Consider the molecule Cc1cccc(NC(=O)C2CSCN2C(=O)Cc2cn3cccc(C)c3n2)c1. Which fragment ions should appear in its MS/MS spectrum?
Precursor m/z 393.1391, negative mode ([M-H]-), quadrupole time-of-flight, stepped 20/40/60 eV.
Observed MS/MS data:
**Intense (above 30% of base peak)** 106.0670,175.0879,221.0755
**Moderate (5-30%)** 240.0766,286.0657,393.1395
**Faint (below 5%)** 161.0722,187.0882,347.1537
CCS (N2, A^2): 195.2
